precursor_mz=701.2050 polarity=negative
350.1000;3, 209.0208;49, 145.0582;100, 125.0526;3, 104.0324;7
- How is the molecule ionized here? [2M-H]-
- Neutral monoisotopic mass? 351.1064
- Anyone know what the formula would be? C13H19F2N3O4S
- Moieties: carboxylic acid; sulfonamide; piperidine; pyrazole
- Any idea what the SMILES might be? Cc1nn(C)c(S(=O)(=O)N2CCCC(C)C2C(=O)O)c1C(F)F
- Which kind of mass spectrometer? Bruker timsTOF Pro 2
- Collision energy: 60 eV
- Collision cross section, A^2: 240.2
